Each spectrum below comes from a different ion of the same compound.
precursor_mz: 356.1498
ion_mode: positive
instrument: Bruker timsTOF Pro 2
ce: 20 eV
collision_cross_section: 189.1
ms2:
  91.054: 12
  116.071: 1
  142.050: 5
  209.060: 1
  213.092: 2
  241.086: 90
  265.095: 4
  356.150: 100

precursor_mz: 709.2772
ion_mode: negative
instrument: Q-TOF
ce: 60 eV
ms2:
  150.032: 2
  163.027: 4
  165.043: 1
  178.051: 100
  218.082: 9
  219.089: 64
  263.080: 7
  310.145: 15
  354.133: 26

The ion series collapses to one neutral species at 355.1425 from 356.1498 as [M+H]+, 355.1422 from 709.2772 as [2M-H]-.
formula	C20H21NO5
fragments	from the [M+H]+ precursor, 265.095 C13H15NO5+; 241.086 C15H13O3+; 142.050 C6H8NO3+; 91.054 C7H7+
smiles	COc1cc(C(=O)N2CCC(C(=O)O)C2)ccc1OCc1ccccc1
